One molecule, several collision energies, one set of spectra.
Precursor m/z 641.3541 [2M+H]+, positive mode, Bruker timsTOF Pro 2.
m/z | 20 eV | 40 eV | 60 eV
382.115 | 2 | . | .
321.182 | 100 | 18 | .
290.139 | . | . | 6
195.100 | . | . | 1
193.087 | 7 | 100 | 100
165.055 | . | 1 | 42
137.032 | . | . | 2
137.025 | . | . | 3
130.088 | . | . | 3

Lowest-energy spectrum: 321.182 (C17H25N2O4+) on top. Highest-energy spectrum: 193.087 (C11H13O3+) on top.
So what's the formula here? C17H24N2O4
Give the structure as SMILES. O(CC)c1cc(C(=O)NC2CCC(=O)N(C)C2)ccc1OCC
